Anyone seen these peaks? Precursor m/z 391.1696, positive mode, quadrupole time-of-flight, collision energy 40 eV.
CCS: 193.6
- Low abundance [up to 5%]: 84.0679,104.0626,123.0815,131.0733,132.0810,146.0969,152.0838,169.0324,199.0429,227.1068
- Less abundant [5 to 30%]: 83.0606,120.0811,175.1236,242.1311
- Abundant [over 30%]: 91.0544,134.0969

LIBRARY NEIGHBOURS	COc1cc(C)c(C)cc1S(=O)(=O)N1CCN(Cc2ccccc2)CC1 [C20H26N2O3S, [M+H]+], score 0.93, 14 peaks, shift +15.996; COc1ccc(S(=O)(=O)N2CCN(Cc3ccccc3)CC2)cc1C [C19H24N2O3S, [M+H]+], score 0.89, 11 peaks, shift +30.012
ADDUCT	[M+H]+
FORMULA	C20H26N2O4S
FRAGMENTS	175.1236 C11H15N2+; 134.0969 C9H12N+; 91.0544 C7H7+
SMILES	COc1cc(S(=O)(=O)N2CCN(Cc3ccccc3)CC2)c(OC)cc1C
